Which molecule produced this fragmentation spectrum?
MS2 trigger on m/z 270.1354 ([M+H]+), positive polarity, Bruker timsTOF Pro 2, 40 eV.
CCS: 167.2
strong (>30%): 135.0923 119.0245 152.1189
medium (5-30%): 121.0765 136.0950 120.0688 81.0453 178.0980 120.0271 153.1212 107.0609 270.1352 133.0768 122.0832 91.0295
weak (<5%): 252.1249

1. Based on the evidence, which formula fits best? C14H15N5O
2. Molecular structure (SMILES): N#Cc1cc(C(=O)NCC2CCn3ccnc3C2)c[nH]1
